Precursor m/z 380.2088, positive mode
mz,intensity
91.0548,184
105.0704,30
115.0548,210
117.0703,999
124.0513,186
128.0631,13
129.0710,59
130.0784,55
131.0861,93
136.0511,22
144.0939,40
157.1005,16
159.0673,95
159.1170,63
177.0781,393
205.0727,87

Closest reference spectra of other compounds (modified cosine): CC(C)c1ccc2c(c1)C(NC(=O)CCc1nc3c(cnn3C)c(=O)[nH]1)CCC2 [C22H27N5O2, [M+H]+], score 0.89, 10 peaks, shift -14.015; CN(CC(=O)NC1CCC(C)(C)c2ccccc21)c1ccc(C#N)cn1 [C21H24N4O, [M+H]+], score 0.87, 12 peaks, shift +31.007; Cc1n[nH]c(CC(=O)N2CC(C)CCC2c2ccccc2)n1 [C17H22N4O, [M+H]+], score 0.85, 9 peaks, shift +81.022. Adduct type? [M+H]+. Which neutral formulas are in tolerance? C16H28F3N5S (-0.6 ppm), C15H31Cl2N7 (-0.7 ppm), C21H25N5O2 (+1.8 ppm); 42 CHNOPSFCl formulas within 10 ppm. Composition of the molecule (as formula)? C21H25N5O2. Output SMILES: Cn1ncc2c(=O)[nH]c(CCC(=O)NC3CCC(C)(C)c4ccccc43)nc21. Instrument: Bruker timsTOF Pro 2. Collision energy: 60 eV. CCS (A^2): 200.6.
